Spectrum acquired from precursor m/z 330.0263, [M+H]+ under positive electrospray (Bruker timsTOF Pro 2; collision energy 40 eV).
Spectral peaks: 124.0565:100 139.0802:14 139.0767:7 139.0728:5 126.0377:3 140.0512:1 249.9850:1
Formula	C13H12FNO4S2
Groups	carboxylic acid, aniline nitrogen, sulfonamide, benzene ring, thiophene, aryl fluoride
Smiles	c1(F)cccc(N(CC)S(=O)(=O)c2cc(C(=O)O)cs2)c1
